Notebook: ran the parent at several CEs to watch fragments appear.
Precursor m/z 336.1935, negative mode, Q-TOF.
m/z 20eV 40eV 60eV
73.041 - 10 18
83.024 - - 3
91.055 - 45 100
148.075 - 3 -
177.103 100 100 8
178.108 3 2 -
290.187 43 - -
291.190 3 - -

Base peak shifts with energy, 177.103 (C10H13N2O-) first, then 91.055 (C7H7-) at the top of the ramp.
So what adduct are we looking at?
[M+HCOO]-
Annotate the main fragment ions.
290.187 C16H24N3O2-; 177.103 C10H13N2O-; 91.055 C7H7-; 73.041 C2H5N2O-
Which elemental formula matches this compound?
C16H25N3O2
SMILES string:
CC(C)C(C)NC(=O)NCC(=O)NCCc1ccccc1
